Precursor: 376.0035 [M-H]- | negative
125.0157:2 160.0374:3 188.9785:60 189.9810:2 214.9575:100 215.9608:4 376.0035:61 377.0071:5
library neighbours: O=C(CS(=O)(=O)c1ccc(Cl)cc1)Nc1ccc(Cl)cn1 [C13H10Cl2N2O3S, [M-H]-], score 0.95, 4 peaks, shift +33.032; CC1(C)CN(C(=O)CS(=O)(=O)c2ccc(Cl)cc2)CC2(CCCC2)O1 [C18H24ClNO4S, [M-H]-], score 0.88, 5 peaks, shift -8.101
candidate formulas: C15H9Cl2F4N3 (-0.5 ppm), C15H11ClF3NO3S (+2.0 ppm), C20H8ClNO5 (+4.4 ppm), C11H4FN9O4S (+4.4 ppm), C17H12ClNO5S (-4.5 ppm); 174 CHNOPSFCl formulas within 10 ppm
formula: C15H11ClF3NO3S
fragments: 214.9575 C8H4ClO3S-, 188.9785 C7H6ClO2S-, 160.0374 C7H5F3N-
smiles: O=C(CS(=O)(=O)c1ccc(Cl)cc1)Nc1ccc(C(F)(F)F)cc1
instrument: Bruker timsTOF Pro 2
collision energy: 20 eV
ccs: 179.8
